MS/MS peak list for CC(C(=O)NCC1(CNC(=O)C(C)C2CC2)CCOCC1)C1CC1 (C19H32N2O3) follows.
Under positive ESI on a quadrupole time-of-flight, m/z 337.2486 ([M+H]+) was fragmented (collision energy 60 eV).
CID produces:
|| Mass || I || label ||
|| 128.108 || 34 || C7H14NO+ ||
|| 111.082 || 19 || C7H11O+ ||
|| 110.097 || 24 || C7H12N+ ||
|| 98.097 || 14 || C6H12N+ ||
|| 93.071 || 33 || C7H9+ ||
|| 91.055 || 47 || C7H7+ ||
|| 82.066 || 9 || C5H8N+ ||
|| 81.070 || 100 || C6H9+ ||
|| 80.050 || 9 || C5H6N+ ||
|| 79.055 || 60 || C6H7+ ||
|| 77.040 || 51 || C6H5+ ||
|| 69.071 || 22 || C5H9+ ||
Collision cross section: 185.4
